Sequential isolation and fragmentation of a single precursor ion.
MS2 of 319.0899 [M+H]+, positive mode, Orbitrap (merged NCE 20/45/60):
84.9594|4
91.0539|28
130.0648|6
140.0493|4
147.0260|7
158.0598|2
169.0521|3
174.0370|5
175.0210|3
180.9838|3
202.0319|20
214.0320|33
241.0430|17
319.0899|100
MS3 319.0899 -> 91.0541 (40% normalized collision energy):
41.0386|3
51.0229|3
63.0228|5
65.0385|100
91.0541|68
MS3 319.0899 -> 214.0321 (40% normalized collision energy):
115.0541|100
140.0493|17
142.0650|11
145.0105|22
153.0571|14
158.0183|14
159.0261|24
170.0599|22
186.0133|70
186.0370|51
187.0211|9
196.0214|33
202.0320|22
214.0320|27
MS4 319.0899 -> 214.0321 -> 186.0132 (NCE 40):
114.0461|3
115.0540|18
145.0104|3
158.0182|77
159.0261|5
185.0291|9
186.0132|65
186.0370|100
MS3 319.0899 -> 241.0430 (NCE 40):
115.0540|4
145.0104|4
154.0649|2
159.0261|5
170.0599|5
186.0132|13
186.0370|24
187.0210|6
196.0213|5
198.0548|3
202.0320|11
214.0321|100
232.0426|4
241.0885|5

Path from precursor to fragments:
C19H15N2OS+ -(C12H8N2OS)-> C7H7+
C19H15N2OS+ -(C6H6)-> C13H9N2OS+
What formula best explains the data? C19H14N2OS. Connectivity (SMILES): O=c1[nH]c(Cc2ccccc2)nc2scc(-c3ccccc3)c12.
